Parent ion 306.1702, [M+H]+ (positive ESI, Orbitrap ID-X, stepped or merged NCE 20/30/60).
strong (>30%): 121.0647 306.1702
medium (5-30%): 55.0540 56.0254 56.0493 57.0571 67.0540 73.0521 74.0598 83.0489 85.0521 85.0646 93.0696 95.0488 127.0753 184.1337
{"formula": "C17H23NO4", "smiles": "CC(Oc1ccccc1)C(=O)N1CC(OCC2CCOC2)C1"}
